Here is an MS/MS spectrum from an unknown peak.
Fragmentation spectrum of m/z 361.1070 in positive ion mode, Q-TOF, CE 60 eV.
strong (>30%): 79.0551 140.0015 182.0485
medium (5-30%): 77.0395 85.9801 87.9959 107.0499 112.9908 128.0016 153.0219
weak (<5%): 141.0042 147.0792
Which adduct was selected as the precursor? [M+H]+
Monoisotopic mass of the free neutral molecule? 360.0989
Parent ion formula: C17H18ClN4O3+
Exercise: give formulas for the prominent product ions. 182.0485 C8H9ClN3+, 140.0015 C5H3ClN3+, 112.9908 C4H2ClN2+, 79.0551 C6H7+, 77.0395 C6H5+
Peak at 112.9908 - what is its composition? C4H2ClN2+
From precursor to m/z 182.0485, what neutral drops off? C9H9NO3
Is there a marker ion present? 77.0395 = phenyl
Give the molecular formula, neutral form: C17H17ClN4O3
Number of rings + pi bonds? 11
Functional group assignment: carboxylic acid, amide, benzene ring, pyrrolidine, pyrimidine, aryl chloride
Compound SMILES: O=C(NC(C(=O)O)c1ccccc1)c1nc(N2CCCC2)ncc1Cl
